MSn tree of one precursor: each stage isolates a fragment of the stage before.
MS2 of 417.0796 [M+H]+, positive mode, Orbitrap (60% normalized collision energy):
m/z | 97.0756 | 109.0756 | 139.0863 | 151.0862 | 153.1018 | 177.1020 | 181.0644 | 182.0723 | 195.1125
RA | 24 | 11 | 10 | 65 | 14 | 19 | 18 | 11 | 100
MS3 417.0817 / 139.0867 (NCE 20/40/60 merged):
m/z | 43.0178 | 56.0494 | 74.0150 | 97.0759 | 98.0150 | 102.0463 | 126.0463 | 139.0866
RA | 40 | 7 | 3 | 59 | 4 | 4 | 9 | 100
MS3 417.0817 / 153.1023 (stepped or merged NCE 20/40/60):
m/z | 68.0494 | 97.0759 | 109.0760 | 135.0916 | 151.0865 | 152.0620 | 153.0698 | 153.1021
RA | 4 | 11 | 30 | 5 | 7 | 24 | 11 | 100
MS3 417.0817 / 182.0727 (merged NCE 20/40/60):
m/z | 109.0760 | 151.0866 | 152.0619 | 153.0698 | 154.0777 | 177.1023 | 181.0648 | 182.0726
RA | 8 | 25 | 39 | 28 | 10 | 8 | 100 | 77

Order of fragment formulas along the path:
C20H22BrN2O3+, minus C13H11BrO2 gives C7H11N2O+
C20H22BrN2O3+, minus C12H9BrO2 gives C8H13N2O+
C20H22BrN2O3+, minus C7H12BrN2O2 gives C13H10O+
1. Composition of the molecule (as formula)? C20H21BrN2O3
2. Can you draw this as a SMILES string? c1(OCC(O)Cn2nc(C)c(C(C)=O)c2C)ccc2cc(Br)ccc2c1
